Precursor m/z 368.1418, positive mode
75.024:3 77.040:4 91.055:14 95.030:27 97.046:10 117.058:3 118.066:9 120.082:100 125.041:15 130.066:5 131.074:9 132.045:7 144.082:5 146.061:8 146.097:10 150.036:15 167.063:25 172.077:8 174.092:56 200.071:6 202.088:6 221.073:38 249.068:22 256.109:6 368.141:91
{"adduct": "[M+H]+", "candidate_formulas": "C13H24ClFN5O2P (+1.4 ppm), C11H20F2N7O3P (+3.2 ppm), C20H18FN3O3 (+3.6 ppm), C13H21N9S2 (-4.4 ppm), C16H27Cl2NO4 (+7.7 ppm); 87 CHNOPSFCl formulas within 10 ppm", "formula": "C20H18FN3O3", "precursor_ion": "C20H19FN3O3+", "fragments": "221.073 C11H10FN2O2+, 167.063 C8H8FN2O+, 95.030 C6H4F+", "name": "4-{3-[(3-fluorophenoxy)methyl]-1,2,4-oxadiazol-5-yl}-1-(4-methylphenyl)pyrrolidin-2-one", "smiles": "Cc1ccc(N2CC(c3nc(COc4cccc(F)c4)no3)CC2=O)cc1", "instrument": "Bruker timsTOF Pro 2", "collision_energy": "stepped 20/40/60 eV", "ccs": "181.0"}
